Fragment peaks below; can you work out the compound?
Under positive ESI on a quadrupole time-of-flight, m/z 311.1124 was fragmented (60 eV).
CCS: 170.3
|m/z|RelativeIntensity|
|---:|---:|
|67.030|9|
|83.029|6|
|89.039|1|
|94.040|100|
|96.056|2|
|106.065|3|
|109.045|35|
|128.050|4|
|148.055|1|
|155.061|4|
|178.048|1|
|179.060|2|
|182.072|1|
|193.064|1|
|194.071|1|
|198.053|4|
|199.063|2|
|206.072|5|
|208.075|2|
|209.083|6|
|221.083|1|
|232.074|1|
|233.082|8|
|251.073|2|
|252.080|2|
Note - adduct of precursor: [M+H]+
Neutral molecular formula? C14H13F3N4O
Substructure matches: amide; aniline nitrogen; benzene ring; trifluoromethyl
2D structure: Nc1nccnc1C(=O)Nc1ccccc1CCC(F)(F)F
